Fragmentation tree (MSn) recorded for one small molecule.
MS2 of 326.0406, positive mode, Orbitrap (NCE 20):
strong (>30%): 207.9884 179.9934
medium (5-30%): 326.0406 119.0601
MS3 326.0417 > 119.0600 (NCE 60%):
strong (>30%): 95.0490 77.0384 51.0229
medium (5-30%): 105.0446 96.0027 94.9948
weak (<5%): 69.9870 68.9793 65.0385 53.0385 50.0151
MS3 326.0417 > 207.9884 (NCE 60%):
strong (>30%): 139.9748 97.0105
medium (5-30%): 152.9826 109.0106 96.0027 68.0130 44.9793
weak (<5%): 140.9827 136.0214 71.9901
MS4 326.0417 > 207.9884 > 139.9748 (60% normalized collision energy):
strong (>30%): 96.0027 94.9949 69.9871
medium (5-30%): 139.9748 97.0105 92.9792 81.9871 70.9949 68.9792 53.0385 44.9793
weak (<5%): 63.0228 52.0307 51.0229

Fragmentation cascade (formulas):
C16H12N3OS2+ -(C9H5NOS2)-> C7H7N2+
Anyone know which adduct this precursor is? [M+H]+
Chemical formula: C16H11N3OS2
Deduced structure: c1ccc(-c2noc(Cc3nc(-c4cccs4)cs3)n2)cc1
